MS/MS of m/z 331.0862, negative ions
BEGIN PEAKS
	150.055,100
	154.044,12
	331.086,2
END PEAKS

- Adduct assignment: [M-H]-
- Possible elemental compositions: C15H16N4O3S (-2.5 ppm), C14H24Cl2F2S (-2.7 ppm), C14H21Cl2F3O (+4.0 ppm), C8H22ClN6O2PS (-4.9 ppm); 38 CHNOPSFCl formulas within 5 ppm
- Candidate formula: C15H16N4O3S
- Name: methyl 4-{[(2-methyl-2,6-dihydro-4H-thieno[3,4-c]pyrazol-3-yl)carbamoyl]amino}benzoate
- Which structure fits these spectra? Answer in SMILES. COC(=O)c1ccc(NC(=O)Nc2c3c(nn2C)CSC3)cc1
- Instrument: Orbitrap ID-X
- CE: 20% (normalized)
